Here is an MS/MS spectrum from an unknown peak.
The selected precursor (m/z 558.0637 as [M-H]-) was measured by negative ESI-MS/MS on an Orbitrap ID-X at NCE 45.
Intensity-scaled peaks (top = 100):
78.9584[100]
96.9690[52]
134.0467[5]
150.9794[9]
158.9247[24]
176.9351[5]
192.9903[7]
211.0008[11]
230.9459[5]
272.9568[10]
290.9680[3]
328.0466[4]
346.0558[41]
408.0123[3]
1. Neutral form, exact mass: 559.0717
2. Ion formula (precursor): C15H22N5O14P2-
3. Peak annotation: 346.0558 C10H13N5O7P-; 211.0008 C5H8O7P-; 158.9247 HO6P2-; 96.9690 H2O4P-; 78.9584 O3P-
4. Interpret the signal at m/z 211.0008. C5H8O7P-
5. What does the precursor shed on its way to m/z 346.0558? C5H9O7P
6. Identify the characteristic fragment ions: 134.0467 = deprotonated adenine, 96.9690 = dihydrogen phosphate, 78.9584 = metaphosphate
7. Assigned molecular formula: C15H23N5O14P2
8. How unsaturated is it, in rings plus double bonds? 8
9. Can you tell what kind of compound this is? Purine ribonucleotides
10. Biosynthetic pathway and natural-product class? Carbohydrates; Nucleosides; Purine nucleos(t)ides
11. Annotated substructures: aldehyde; alcohol; phosphate; imidazole; pyrimidine
12. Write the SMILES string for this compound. Nc1ncnc2c1ncn2C1OC(COP(=O)(O)OP(=O)(O)OCC(O)C(O)C(O)C=O)C(O)C1O
13. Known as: Adenosine 5'-diphosphoribose
